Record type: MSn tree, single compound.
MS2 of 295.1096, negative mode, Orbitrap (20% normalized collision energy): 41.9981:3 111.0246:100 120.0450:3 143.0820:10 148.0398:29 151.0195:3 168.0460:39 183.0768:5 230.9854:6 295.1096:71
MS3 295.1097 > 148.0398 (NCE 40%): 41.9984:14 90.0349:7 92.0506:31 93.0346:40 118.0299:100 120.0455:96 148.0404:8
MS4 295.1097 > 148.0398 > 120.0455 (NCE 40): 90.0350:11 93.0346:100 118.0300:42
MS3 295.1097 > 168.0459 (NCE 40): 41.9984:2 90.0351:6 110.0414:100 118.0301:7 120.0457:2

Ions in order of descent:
C14H16FN2O4- -(C6H10FNO2)-> C8H6NO2- -(CO)-> C7H6NO-
Which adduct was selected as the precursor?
[M-H]-
Elemental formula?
C14H17FN2O4
Translate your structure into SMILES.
NC(=O)C1(O)CCN(C(=O)COc2ccccc2F)CC1
